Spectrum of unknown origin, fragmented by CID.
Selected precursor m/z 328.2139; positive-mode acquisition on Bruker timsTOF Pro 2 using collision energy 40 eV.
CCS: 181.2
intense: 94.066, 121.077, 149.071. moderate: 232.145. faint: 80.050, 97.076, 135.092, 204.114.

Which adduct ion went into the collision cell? [M+H]+. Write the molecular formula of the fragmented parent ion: C18H26N5O+. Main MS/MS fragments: 149.071 C8H9N2O+, 121.077 C7H9N2+, 94.066 C6H8N+. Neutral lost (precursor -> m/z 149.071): C10H17N3. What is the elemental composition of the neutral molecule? C18H25N5O. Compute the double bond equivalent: 9. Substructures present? amide, aniline nitrogen, pyridine, piperidine, pyrazole. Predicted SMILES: Cc1cc(C)n(C2CCCN(C(=O)c3ccnc(N(C)C)c3)C2)n1. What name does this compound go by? 4-[3-(3,5-dimethyl-1H-pyrazol-1-yl)piperidine-1-carbonyl]-N,N-dimethylpyridin-2-amine.
